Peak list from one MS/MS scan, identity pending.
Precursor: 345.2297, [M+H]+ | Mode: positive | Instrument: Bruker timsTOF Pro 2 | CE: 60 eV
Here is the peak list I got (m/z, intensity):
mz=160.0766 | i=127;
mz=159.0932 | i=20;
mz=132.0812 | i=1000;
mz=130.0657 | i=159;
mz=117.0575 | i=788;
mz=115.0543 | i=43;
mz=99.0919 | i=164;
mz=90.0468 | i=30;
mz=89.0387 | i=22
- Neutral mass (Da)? 344.2212
- The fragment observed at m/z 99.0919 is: C5H11N2+
- MolecularFormula: C19H28N4O2
- Substructure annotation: amide, tertiary amine, pyridine, piperazine
- Please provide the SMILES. CC(C)NC(=O)CN1CCN(C(=O)C2CCCc3cccnc32)CC1
